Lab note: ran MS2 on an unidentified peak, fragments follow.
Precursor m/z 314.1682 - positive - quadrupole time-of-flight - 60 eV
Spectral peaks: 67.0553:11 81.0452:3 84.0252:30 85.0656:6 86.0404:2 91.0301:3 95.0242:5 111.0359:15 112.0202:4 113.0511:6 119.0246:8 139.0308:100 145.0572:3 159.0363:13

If [M+H]+ is correct, the neutral compound is 314.1682 - 1.0073 = 313.1609 Da.
formula_candidates=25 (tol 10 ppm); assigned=C15H21F2N3O2; error=+2.4 ppm; rdbe=6
Main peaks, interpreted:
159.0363 C6H5F2N2O+, loss of C9H17NO
113.0511 C5H6FN2+, loss of C10H16FNO2
111.0359 C5H4FN2+, loss of C10H18FNO2
95.0242 C4H3N2O+, loss of C11H19F2NO
85.0656 C5H9O+, loss of C10H13F2N3O
67.0553 C5H7+, loss of C10H15F2N3O2
Candidate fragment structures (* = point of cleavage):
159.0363 *C(=O)c1ccnn1CC(F)F
95.0242 *C(=O)c1ccnn1*
85.0656 *OC1CCCC1*
67.0553 *C1CCCC1*
The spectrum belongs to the C15H21F2N3O2 compound CC1(C)CN(C(=O)c2ccnn2CC(F)F)C2CCCC2O1.
